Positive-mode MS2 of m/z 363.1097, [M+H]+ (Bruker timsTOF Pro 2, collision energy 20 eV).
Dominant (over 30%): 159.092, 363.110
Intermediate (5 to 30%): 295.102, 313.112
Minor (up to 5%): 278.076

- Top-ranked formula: C17H16F2N4OS
- Translate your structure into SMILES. O=C(NCCCc1nc2ccccc2[nH]1)c1cccnc1SC(F)F
